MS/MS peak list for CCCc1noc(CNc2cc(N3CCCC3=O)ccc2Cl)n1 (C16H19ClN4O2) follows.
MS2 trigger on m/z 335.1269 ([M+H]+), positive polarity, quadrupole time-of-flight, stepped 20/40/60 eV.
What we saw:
(223.0640 | 1000) "C11H12ClN2O+"
(140.0271 | 117) "C7H7ClN+"
(335.1276 | 91) "C16H20ClN4O2+"
(187.0873 | 64) "C11H11N2O+"
(133.0768 | 61) "C8H9N2+"
(159.0925 | 54) "C10H11N2+"
(188.0942 | 39)
(132.0710 | 38)
(195.0446 | 38)
(155.0332 | 27)
(167.0378 | 26) "C8H8ClN2+"
(146.0839 | 23) "C9H10N2+"
CCS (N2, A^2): 171.5
